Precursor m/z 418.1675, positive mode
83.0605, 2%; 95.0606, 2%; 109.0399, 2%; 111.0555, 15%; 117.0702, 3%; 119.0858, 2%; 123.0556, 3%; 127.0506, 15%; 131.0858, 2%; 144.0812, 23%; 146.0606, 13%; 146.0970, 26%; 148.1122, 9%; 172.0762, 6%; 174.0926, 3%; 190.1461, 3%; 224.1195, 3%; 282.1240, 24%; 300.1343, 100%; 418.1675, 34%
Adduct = [M+H]+
Formula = C23H20FN5O2
Fragments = 172.0762 C11H10NO+, 148.1122 C10H14N+, 146.0970 C10H12N+, 144.0812 C10H10N+
Smiles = Cc1nc(-c2noc(-c3ccc(F)cc3)n2)cn1CC(=O)Nc1ccc2c(c1)CCC2
Instrument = Orbitrap ID-X
Collision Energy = merged NCE 20/30/60
